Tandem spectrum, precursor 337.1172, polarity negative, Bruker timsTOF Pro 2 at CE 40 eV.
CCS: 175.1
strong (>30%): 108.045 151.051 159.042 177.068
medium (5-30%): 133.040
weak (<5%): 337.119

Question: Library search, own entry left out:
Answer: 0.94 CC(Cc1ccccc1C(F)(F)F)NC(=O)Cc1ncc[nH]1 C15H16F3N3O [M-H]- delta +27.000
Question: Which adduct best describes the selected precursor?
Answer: [M-H]-
Question: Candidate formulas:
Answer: C17H17F3N2O2 (+0.8 ppm), C19H21ClF2O (-1.3 ppm), C14H18F4N2O3 (-2.6 ppm), C23H15FN2 (+7.5 ppm), C13H22O10 (+9.4 ppm); 71 CHNOPSFCl formulas within 10 ppm
Question: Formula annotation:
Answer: C17H17F3N2O2
Question: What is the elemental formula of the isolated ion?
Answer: C17H16F3N2O2-
Question: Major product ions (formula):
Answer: 159.042 C8H6F3-; 151.051 C7H7N2O2-; 108.045 C6H6NO-
Question: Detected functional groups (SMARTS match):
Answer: amide, benzene ring, pyridine, trifluoromethyl
Question: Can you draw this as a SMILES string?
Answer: FC(F)(F)c1ccccc1CC(C)NC(=O)c1c[nH]c(C)cc1=O
